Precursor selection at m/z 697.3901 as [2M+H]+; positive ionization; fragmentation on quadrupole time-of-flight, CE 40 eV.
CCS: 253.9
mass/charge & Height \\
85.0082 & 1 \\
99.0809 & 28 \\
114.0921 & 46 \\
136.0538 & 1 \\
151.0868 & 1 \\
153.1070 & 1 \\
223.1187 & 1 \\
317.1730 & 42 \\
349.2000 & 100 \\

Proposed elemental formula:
C16H24N6O3
Elemental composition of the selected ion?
C32H49N12O6+
Peak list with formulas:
317.1730 C15H21N6O2+; 114.0921 C6H12NO+; 99.0809 C6H11O+
How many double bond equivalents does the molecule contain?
8
Molecular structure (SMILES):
COC1(c2noc(-c3cn(CCN4CCOCC4)nn3)n2)CCCC1
